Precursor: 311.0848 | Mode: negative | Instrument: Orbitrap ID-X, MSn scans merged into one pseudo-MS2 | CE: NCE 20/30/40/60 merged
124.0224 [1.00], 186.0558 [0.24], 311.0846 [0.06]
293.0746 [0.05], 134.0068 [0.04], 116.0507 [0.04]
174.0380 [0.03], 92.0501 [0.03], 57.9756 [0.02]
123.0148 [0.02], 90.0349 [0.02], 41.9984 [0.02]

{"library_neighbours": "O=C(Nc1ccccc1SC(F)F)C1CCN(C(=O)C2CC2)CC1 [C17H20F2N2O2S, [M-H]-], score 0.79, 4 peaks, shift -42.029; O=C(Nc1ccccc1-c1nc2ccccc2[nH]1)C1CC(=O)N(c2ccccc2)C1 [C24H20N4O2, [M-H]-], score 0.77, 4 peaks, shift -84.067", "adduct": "[M-H]-", "neutral_mass": "312.0932", "candidate_formulas": "C8H15F2N6O3P (+3.0 ppm), C11H21ClN2O4S (+3.3 ppm), C17H16N2O2S (-3.8 ppm); 30 CHNOPSFCl formulas within 5 ppm", "formula": "C17H16N2O2S", "smiles": "O=C(CC1CSc2ccccc2NC1=O)Nc1ccccc1"}
